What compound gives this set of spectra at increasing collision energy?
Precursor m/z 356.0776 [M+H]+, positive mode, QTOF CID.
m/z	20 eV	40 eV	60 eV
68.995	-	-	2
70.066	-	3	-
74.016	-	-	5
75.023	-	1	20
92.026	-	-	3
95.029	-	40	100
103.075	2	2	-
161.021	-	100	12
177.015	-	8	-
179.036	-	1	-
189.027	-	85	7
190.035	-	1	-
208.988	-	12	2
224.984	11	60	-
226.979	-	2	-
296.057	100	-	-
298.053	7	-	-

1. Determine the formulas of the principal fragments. 296.057 C11H13F3NO3S+, 224.984 C7H4F3O3S+, 161.021 C7H4F3O+, 75.023 C6H3+
2. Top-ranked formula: C13H16F3NO5S
3. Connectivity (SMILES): COC(=O)C(NS(=O)(=O)c1ccc(OC(F)(F)F)cc1)C(C)C
